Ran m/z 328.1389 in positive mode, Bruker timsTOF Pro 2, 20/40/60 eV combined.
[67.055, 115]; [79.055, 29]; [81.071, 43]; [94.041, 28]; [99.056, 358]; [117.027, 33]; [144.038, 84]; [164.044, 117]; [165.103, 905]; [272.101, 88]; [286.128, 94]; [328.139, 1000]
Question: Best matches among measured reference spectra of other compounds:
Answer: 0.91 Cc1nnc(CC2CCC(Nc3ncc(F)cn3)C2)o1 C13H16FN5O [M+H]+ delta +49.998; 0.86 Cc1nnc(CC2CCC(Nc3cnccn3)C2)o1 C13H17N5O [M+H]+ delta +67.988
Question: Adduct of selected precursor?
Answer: [M+H]+
Question: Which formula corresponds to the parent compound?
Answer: C14H16F3N5O
Question: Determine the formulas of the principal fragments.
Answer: 286.128 C12H15F3N5+, 165.103 C9H13N2O+, 164.044 C5H5F3N3+, 99.056 C4H7N2O+, 81.071 C6H9+, 67.055 C5H7+
Question: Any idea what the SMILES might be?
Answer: Cc1nnc(CC2CCC(Nc3nccc(C(F)(F)F)n3)C2)o1
